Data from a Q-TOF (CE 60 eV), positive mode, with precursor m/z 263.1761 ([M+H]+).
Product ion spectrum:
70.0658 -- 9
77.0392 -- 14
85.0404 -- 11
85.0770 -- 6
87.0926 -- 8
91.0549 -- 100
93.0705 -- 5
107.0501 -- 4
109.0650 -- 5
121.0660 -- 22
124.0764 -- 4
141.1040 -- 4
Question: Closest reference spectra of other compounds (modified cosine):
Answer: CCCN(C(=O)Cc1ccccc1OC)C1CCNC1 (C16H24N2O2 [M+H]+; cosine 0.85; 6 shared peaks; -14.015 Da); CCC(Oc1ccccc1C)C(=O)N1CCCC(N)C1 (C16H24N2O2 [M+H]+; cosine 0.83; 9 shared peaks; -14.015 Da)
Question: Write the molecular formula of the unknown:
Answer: C15H22N2O2
Question: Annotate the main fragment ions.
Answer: 121.0660 C8H9O+; 91.0549 C7H7+; 85.0404 C3H5N2O+; 77.0392 C6H5+; 70.0658 C4H8N+
Question: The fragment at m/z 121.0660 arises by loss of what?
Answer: C7H14N2O
Question: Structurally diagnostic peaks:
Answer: 77.0392 = phenyl; 70.0658 = pyrrolinium (proline/pyrrolidine immonium)
Question: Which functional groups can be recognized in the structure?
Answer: amide, primary amine, benzene ring, pyrrolidine
Question: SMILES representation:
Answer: CCC(Oc1cccc(C)c1)C(=O)N1CCC(N)C1
